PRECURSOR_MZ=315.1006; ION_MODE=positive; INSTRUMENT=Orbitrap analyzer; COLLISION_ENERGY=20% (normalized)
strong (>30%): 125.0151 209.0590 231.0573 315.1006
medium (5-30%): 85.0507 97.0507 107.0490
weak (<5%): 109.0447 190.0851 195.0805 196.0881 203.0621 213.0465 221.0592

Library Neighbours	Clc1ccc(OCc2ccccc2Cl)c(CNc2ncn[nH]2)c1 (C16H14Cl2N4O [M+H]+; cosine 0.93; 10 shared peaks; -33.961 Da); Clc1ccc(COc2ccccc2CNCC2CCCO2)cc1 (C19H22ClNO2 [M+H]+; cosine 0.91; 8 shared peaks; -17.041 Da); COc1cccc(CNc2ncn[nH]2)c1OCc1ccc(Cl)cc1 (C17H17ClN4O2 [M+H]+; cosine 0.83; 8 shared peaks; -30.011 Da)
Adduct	[M+H]+
Formula	C16H15ClN4O
Smiles	Clc1cccc(COc2ccccc2CNc2ncn[nH]2)c1
